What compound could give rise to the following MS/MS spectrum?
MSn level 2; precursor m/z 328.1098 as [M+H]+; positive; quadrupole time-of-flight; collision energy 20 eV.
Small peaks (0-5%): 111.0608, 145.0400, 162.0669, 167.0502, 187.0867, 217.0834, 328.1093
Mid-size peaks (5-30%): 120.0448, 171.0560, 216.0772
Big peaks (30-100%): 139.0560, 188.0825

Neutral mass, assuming [M+H]+: 328.1098 - 1.0073 = 327.1025 Da.
Accurate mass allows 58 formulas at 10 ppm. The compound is C17H14FN3O3 (+1.8 ppm, 12 rings plus double bonds).
Breaking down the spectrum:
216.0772 C11H10N3O2+, loss of C6H5FO
145.0400 C8H5N2O+, loss of C9H10FNO2
139.0560 C8H8FO+, loss of C9H7N3O2
111.0608 C7H8F+, loss of C10H7N3O3
Product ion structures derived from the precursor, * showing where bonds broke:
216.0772 *C(C)C(=O)Nc1nonc1-c1ccccc1
145.0400 *c1nonc1-c1ccccc1
139.0560 *C(C)Oc1ccc(F)cc1
ID: CC(Oc1ccc(F)cc1)C(=O)Nc1nonc1-c1ccccc1  FORMULA: C17H14FN3O3
